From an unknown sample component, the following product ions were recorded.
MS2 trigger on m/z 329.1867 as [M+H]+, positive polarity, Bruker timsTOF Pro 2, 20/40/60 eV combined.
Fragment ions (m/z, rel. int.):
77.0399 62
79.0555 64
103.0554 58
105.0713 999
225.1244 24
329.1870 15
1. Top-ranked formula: C19H24N2O3
2. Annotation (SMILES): Cc1ccc(CN(CCO)C(=O)c2coc(C3CCCC3)n2)cc1
